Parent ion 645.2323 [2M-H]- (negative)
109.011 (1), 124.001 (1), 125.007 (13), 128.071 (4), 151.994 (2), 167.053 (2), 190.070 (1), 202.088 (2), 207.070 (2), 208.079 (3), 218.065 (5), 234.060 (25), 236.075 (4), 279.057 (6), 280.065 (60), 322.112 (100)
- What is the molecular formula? C16H21NO4S
- SMILES: CC(C)S(=O)c1ccc(C(=O)N2CCCCC2C(=O)O)cc1
- Library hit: (2R)-1-[4-(propane-2-sulfinyl)benzoyl]piperidine-2-carboxylic acid
- MS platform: Bruker timsTOF Pro 2
- Collision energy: 20/40/60 eV combined
- CCS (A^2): 245.4
